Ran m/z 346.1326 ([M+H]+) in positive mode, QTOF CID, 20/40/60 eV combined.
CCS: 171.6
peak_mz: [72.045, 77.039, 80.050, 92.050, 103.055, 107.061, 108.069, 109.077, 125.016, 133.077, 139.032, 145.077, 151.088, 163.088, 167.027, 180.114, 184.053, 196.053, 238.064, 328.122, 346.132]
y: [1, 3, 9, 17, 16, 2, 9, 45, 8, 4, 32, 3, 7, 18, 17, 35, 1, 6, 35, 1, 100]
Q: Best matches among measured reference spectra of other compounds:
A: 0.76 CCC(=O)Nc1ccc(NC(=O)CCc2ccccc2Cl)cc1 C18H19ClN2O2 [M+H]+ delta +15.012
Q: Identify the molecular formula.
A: C18H20ClN3O2
Q: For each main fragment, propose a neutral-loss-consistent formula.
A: 238.064 C12H13ClNO2+; 167.027 C9H8ClO+; 139.032 C8H8Cl+; 109.077 C6H9N2+; 92.050 C6H6N+
Q: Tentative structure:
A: O=C(CCc1cccc(Cl)c1)NCCC(=O)NCc1ccncc1
Q: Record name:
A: 3-[3-(3-chlorophenyl)propanamido]-N-[(pyridin-4-yl)methyl]propanamide
